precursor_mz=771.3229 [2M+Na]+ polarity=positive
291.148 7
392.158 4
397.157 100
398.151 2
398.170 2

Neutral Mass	374.1664
Formula	C20H26N2O3S
Precursor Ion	C40H52N4NaO6S2+
Instrument	Bruker timsTOF Pro 2
Collision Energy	60 eV
Ccs	263.2
